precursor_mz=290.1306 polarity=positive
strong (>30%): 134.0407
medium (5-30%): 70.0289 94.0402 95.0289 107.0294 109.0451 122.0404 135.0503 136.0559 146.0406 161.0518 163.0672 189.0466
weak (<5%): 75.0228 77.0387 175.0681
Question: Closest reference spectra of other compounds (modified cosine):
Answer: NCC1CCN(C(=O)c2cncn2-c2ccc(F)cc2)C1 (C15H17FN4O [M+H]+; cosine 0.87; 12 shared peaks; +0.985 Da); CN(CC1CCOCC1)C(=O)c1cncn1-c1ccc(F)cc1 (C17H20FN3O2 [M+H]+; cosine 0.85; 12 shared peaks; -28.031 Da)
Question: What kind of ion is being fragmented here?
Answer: [M+H]+
Question: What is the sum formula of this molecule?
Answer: C15H16FN3O2
Question: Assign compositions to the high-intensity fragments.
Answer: 189.0466 C10H6FN2O+; 109.0451 C7H6F+; 95.0289 C6H4F+; 94.0402 C4H4N3+; 70.0289 C3H4NO+
Question: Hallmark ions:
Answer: 109.0451 = fluorobenzyl; 77.0387 = phenyl
Question: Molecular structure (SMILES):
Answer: CC1CN(C(=O)c2cncn2-c2ccc(F)cc2)CCO1
Question: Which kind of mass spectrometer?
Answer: Bruker timsTOF Pro 2
Question: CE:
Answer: 60 eV
Question: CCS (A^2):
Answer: 166.2
